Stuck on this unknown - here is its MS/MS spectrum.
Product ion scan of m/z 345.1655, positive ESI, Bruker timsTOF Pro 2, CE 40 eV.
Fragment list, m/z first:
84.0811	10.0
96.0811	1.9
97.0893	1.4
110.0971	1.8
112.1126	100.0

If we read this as [M+H]+, the neutral should be 345.1655 - 1.0073 = 344.1582 Da.
Taking C16H25FN2O3S from the 59 candidates at 10 ppm (+3.6 ppm error, RDBE 5).
Candidate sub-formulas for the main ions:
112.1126 C7H14N+, loss of C9H12FNO3S
84.0811 C5H10N+, loss of C11H16FNO3S; tetrahydropyridinium (piperidine type)
The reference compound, CCN1CCC(N(C)S(=O)(=O)c2ccc(OC)c(F)c2C)CC1, has the formula C16H25FN2O3S.
